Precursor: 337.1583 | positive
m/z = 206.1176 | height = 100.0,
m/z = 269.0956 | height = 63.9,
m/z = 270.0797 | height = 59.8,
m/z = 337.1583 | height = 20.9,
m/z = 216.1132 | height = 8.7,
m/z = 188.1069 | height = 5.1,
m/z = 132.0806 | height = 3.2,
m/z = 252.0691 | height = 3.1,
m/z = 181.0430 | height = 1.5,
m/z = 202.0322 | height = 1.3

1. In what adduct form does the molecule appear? [M+H]+
2. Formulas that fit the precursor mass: C15H18F2N6O (0.0 ppm), C17H24N2O3S (+0.8 ppm), C15H26F2N2S2 (+1.4 ppm), C14H22F6O2 (-4.1 ppm); 25 CHNOPSFCl formulas within 5 ppm
3. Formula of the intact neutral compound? C17H24N2O3S
4. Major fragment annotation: 269.0956 C12H17N2O3S+, 252.0691 C12H14NO3S+, 188.1069 C12H14NO+, 132.0806 C9H10N+
5. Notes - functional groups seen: amide, sulfonamide, benzene ring
6. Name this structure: N-CYCLOPENTYL-5-METHYL-1-PROPANOYL-2,3-DIHYDRO-1H-INDOLE-6-SULFONAMIDE
7. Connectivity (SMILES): CCC(=O)N1CCc2cc(C)c(S(=O)(=O)NC3CCCC3)cc21
8. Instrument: Orbitrap ID-X
9. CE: NCE 20%
